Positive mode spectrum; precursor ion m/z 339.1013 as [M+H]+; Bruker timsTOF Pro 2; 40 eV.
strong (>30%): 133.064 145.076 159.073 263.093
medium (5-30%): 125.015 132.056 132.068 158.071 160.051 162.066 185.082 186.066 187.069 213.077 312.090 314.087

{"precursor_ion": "C18H16ClN4O+", "formula": "C18H15ClN4O", "rdbe": "13", "smiles": "c1c(C(=O)N(CC#C)Cc2ccccc2Cl)cnc2c1ncn2C"}
